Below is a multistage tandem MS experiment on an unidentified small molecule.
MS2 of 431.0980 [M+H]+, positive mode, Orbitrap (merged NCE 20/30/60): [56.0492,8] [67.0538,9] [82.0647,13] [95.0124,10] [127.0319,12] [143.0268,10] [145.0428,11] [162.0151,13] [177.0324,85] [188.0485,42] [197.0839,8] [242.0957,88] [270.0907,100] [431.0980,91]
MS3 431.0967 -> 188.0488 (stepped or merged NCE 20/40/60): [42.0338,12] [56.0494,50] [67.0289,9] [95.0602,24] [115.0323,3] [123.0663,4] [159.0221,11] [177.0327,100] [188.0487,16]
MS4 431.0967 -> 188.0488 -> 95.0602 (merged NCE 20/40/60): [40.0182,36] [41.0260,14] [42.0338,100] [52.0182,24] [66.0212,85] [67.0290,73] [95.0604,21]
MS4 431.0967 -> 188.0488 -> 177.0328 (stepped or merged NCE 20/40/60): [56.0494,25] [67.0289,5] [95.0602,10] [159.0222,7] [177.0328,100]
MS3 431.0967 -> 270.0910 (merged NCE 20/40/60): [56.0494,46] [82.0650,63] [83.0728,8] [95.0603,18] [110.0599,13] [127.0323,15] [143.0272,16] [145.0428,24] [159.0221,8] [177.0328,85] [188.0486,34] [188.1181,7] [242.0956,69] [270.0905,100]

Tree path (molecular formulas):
C15H23N6O3S3+ -(C9H13N3OS2)-> C6H10N3O2S+ -(CH3NO2S)-> C5H7N2+
C15H23N6O3S3+ -(C4H7N3S2)-> C11H16N3O3S+
formula: C15H22N6O3S3
smiles: O=C(Nc1nnc(SCC)s1)C1CCN(S(=O)(=O)c2cn(CC)cn2)CC1
name: 1-[(1-ETHYL-1H-IMIDAZOL-4-YL)SULFONYL]-N-[5-(ETHYLSULFANYL)-1,3,4-THIADIAZOL-2-YL]PIPERIDINE-4-CARBOXAMIDE
